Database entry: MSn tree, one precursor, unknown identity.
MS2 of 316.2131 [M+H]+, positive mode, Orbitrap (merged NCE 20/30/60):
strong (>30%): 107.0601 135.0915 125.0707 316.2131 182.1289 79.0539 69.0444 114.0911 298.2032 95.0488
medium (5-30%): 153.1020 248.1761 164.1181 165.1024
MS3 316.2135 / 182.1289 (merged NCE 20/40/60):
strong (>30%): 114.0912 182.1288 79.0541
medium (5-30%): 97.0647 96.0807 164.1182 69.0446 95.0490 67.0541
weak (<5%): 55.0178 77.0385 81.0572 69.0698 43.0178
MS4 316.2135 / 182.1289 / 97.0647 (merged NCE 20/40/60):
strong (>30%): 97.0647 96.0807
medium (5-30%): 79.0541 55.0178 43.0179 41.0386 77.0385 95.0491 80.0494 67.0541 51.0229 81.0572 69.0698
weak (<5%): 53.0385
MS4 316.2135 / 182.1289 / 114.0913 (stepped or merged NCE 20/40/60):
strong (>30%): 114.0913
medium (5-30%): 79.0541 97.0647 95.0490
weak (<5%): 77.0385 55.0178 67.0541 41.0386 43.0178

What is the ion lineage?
C17H26N5O+, minus C8H10N2 gives C9H16N3O+, minus C3H7N3 gives C6H9O+
C17H26N5O+, minus C8H10N2 gives C9H16N3O+, minus C3H4N2 gives C6H12NO+
formula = C17H25N5O
smiles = c1(C2CCC2)cc(CNC2CC(Cn3cccn3)CC2O)n[nH]1
